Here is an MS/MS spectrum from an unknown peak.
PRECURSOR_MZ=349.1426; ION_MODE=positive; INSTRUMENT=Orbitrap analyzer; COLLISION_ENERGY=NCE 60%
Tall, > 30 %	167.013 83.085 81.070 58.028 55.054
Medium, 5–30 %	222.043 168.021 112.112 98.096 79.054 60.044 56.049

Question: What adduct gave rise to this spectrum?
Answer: [M+H]+
Question: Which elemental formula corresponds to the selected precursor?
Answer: C17H22ClN4O2+
Question: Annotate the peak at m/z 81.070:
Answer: C6H9+
Question: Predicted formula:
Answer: C17H21ClN4O2
Question: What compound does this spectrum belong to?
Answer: 2-[4-(4-chloro-3-methoxyphenyl)-1H-1,2,3-triazol-1-yl]-N-cyclohexylacetamide
Question: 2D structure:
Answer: COc1cc(-c2cn(CC(=O)NC3CCCCC3)nn2)ccc1Cl
